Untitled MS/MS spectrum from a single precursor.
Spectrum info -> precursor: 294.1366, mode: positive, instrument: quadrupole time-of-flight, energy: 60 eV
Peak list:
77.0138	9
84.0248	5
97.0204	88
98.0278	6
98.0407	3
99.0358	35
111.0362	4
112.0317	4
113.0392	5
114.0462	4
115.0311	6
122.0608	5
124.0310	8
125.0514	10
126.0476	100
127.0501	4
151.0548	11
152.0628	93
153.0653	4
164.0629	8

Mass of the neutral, [M+H]+ basis: 294.1366 - 1.0073 = 293.1293 Da
There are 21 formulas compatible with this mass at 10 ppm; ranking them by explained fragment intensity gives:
C13H16FN5O2 +1.8 ppm, 97%
C14H20N3O2P 0.0 ppm, 95%
C10H17F2N5O3 -2.1 ppm, 93%
Of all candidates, C13H16FN5O2 explains the product ions best (+1.8 ppm, RDBE 8).
The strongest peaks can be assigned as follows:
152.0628 C7H7FN3+, loss of C6H10N2O2
126.0476 C5H5FN3+, loss of C8H12N2O2
125.0514 C6H6FN2+, loss of C7H11N3O2
124.0310 C5H3FN3+, loss of C8H14N2O2
99.0358 C4H4FN2+, loss of C9H13N3O2
97.0204 C4H2FN2+, loss of C9H15N3O2
77.0138 C4HN2+, loss of C9H16FN3O2
Result: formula C13H16FN5O2, SMILES CNC(=O)C1CC(=O)N(C2CN(c3ncc(F)cn3)C2)C1
